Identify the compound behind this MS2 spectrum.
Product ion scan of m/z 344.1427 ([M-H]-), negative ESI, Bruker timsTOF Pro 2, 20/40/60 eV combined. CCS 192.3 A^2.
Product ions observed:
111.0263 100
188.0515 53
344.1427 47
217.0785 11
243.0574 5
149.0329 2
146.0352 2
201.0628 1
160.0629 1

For [M-H]- the neutral molecule weighs 344.1427 + 1.0073 = 345.1500.
Accurate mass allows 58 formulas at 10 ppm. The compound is C18H20FN3O3 (+3.2 ppm, 10 rings plus double bonds).
With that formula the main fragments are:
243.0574 C13H8FN2O2-, loss of C5H11NO
217.0785 C12H10FN2O-, loss of C6H9NO2
188.0515 C11H7FNO-, loss of C7H12N2O2
111.0263 C6H4FO-, loss of C12H15N3O2
Structure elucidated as O=C(NCc1ccc(Oc2ccc(F)cc2)nc1)NCC1CCOC1; its formula is C18H20FN3O3.
